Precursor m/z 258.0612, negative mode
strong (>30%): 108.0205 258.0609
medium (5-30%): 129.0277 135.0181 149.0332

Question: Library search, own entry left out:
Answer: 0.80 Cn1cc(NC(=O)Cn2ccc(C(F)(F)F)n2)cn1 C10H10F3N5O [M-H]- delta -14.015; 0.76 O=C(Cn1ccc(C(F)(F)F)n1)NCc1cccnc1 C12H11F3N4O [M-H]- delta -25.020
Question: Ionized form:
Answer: [M-H]-
Question: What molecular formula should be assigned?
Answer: C9H8F3N5O
Question: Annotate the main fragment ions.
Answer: 149.0332 C5H4F3N2-, 135.0181 C4H2F3N2-, 108.0205 C4H2N3O-
Question: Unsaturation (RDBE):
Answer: 7
Question: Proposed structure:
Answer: n1(CC(=O)Nc2cn[nH]c2)ccc(C(F)(F)F)n1
Question: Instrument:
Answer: Bruker timsTOF Pro 2
Question: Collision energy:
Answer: 20 eV
Question: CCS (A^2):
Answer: 151.8
